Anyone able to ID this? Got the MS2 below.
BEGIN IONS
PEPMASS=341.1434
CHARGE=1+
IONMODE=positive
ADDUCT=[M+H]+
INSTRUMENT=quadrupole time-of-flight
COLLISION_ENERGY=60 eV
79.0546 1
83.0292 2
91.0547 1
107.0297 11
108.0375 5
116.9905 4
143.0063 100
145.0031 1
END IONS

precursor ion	C17H23ClFN2O2+
fragments	143.0063 C7H5ClF+; 108.0375 C7H5F+; 107.0297 C7H4F+
formula	C17H22ClFN2O2
smiles	NC(=O)C1CCOC1C1CCN(Cc2cccc(Cl)c2F)CC1
